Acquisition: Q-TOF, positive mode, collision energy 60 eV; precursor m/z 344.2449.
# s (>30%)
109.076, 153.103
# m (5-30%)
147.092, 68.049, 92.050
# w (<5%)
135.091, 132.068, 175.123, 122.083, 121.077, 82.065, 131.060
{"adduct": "[M+H]+", "formula": "C19H29N5O", "smiles": "Cc1nn(CCO)c(C)c1CNCc1cccnc1N1CCCCC1"}
